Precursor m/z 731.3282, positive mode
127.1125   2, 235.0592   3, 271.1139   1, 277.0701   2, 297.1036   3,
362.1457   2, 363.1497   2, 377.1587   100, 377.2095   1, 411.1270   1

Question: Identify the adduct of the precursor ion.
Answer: [2M+Na]+
Question: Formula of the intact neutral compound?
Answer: C19H22N4O3
Question: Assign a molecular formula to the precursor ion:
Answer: C38H44N8NaO6+
Question: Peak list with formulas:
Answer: 377.1587 C19H22N4NaO3+; 235.0592 C11H8N4NaO+
Question: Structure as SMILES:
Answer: CC(C)(C)CC(O)Cc1nc(-c2ccc(Oc3ncccn3)cc2)no1
Question: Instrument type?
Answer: Bruker timsTOF Pro 2
Question: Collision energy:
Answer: 60 eV
Question: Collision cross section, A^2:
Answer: 270.5
